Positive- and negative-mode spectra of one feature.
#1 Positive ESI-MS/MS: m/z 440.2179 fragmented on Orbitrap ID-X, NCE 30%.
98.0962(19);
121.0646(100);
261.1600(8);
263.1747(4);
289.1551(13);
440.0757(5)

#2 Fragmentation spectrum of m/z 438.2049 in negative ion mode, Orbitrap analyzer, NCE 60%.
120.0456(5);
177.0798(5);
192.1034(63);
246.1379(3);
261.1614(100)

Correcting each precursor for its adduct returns 439.2106 from 440.2179 as [M+H]+; 439.2122 from 438.2049 as [M-H]-.
formula: C24H29N3O5
fragments: from the [M+H]+ precursor, 289.1551 C16H21N2O3+; 263.1747 C15H23N2O2+; 261.1600 C15H21N2O2+; 121.0646 C8H9O+; 98.0962 C6H12N+
name: N1-(2,3-DIHYDRO-1,4-BENZODIOXIN-6-YL)-N3-[(3-METHOXYPHENYL)METHYL]-3-METHYLPIPERIDINE-1,3-DICARBOXAMIDE
smiles: COc1cccc(CNC(=O)C2(C)CCCN(C(=O)Nc3ccc4c(c3)OCCO4)C2)c1
